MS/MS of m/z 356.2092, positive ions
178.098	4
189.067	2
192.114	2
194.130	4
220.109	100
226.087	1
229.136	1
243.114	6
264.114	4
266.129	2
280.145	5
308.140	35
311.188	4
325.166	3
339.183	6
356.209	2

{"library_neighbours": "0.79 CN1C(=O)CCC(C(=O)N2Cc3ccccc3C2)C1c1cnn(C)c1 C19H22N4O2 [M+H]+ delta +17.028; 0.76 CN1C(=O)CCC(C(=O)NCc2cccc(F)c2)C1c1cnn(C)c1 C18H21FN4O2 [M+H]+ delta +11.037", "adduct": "[M+H]+", "neutral_mass": "355.2008", "formula": "C19H25N5O2", "fragments": "339.183 C19H23N4O2+; 308.140 C18H18N3O2+; 280.145 C17H18N3O+; 243.114 C14H15N2O2+; 220.109 C11H14N3O2+", "groups": "amide, lactam, primary amine, benzene ring, pyrazole", "smiles": "N(C(=O)C1CCC(=O)N(C)C1c1cnn(C)c1)c1cc(C)cc(CN)c1", "name": "N-[3-(aminomethyl)-5-methylphenyl]-1-methyl-2-(1-methyl-1H-pyrazol-4-yl)-6-oxopiperidine-3-carboxamide", "instrument": "Bruker timsTOF Pro 2", "collision_energy": "20 eV", "ccs": "187.0"}
